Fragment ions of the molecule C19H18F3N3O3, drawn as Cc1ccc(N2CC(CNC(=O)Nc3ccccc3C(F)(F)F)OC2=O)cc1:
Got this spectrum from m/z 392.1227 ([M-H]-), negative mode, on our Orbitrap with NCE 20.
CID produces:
41.9980 0.23 <CNO-> / 106.0655 0.04 <C7H8N-> / 160.0370 1.00 <C7H5F3N->
185.0323 0.04 <C8H4F3N2-> / 187.0866 0.30 <C11H11N2O-> / 348.1315 0.23 <C18H17F3N3O->
